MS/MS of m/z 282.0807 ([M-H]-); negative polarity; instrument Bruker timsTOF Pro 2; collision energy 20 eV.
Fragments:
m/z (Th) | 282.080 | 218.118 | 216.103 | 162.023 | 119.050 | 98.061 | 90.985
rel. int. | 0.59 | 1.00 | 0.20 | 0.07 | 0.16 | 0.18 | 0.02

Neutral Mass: 283.0878
Precursor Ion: C13H16NO4S-
Fragments: 218.118 C13H16NO2-, 216.103 C13H14NO2-, 162.023 C5H8NO3S-, 119.050 C8H7O-, 98.061 C5H8NO-
Neutral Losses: O2S (sulfur dioxide) to 218.118
Formula: C13H17NO4S
Rdbe: 6
Groups: amide; sulfone; phenol; benzene ring
Smiles: O=C(NCCc1ccccc1O)C1CCS(=O)(=O)C1
Name: N-[2-(2-hydroxyphenyl)ethyl]-1,1-dioxo-1lambda6-thiolane-3-carboxamide
